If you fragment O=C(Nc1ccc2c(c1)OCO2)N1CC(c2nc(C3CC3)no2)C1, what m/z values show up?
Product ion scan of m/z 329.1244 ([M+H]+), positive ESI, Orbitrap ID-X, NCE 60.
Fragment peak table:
strong (>30%): 55.0175
medium (5-30%): 137.0705 83.0599 136.0389 95.0599 41.0384
weak (<5%): 68.0490 54.0335 164.0332
